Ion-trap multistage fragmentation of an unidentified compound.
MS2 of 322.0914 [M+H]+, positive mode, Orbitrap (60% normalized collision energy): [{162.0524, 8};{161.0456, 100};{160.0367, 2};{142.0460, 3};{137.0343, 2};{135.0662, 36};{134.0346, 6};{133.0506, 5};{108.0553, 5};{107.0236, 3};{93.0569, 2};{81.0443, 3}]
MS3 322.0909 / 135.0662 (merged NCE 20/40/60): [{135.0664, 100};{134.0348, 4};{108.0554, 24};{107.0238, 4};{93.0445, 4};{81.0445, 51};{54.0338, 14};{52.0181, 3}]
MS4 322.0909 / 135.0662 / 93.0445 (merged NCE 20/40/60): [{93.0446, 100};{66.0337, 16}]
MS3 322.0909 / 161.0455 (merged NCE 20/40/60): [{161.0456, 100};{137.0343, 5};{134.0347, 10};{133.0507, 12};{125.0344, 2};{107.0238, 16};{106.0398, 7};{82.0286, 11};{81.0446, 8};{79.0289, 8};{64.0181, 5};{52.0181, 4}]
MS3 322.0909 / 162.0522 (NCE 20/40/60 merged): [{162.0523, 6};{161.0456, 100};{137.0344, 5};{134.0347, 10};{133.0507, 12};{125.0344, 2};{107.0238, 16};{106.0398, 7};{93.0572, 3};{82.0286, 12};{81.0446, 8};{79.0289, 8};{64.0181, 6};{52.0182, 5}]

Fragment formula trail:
C14H11F3N5O+, minus C8H4F3NO gives C6H7N4+, minus CH2N2 gives C5H5N2+
C14H11F3N5O+, minus C7H6F3N gives C7H5N4O+
C14H11F3N5O+, minus C7H4N4O gives C7H7F3N+
Formula	C14H10F3N5O
Smiles	c1ccc(NC(=O)Nc2cccn3ncnc23)cc1C(F)(F)F
Name	3-{[1,2,4]TRIAZOLO[1,5-A]PYRIDIN-8-YL}-1-[3-(TRIFLUOROMETHYL)PHENYL]UREA
